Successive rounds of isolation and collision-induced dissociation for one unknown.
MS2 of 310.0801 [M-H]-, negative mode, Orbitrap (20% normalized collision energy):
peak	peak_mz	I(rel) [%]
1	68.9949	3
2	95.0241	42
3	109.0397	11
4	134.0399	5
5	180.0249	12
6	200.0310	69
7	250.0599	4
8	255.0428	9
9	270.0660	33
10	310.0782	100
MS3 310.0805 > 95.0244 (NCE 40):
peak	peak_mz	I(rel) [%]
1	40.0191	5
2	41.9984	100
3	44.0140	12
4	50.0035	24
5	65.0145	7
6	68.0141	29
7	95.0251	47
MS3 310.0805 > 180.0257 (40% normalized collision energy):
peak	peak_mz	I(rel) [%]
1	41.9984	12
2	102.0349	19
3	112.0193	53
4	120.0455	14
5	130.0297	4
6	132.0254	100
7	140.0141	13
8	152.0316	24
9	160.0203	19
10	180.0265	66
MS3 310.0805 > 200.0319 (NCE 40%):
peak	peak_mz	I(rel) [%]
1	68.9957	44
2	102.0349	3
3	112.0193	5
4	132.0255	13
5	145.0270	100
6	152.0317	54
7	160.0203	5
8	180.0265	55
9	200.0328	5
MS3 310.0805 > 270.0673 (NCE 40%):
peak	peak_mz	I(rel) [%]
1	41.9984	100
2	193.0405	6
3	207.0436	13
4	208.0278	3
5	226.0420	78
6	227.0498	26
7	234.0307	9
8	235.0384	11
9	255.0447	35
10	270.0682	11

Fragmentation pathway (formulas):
C14H11F3N3O2- -(C10H8F3NO)-> C4H3N2O-
C14H11F3N3O2- -(F2H2)-> C14H9FN3O2-
Neutral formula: C14H12F3N3O2. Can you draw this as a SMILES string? COc1ncc(C(=O)NCc2ccccc2C(F)(F)F)cn1. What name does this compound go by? 2-METHOXY-N-{[2-(TRIFLUOROMETHYL)PHENYL]METHYL}PYRIMIDINE-5-CARBOXAMIDE.
